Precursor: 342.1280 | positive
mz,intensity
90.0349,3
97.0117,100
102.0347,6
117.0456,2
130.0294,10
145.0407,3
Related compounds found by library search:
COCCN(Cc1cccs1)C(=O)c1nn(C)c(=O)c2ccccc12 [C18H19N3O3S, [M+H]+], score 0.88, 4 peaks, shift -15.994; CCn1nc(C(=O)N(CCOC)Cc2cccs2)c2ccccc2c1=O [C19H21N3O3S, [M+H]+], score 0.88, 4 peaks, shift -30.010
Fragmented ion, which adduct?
[M+H]+
Formulas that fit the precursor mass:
C13H22F3N3S2 (0.0 ppm), C18H19N3O2S (+2.7 ppm), C10H23N5O4S2 (+4.6 ppm), C18H16FN3O3 (+9.2 ppm); 67 CHNOPSFCl formulas within 10 ppm
Give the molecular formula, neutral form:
C18H19N3O2S
For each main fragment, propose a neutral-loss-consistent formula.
145.0407 C8H5N2O+; 130.0294 C8H4NO+; 97.0117 C5H5S+
In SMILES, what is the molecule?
CCCCn1nc(C(=O)NCc2cccs2)c2ccccc2c1=O
Which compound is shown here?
3-butyl-4-oxo-N-[(thiophen-2-yl)methyl]-3,4-dihydrophthalazine-1-carboxamide
Which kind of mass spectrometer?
Bruker timsTOF Pro 2
Collision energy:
60 eV
Collision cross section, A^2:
265.0
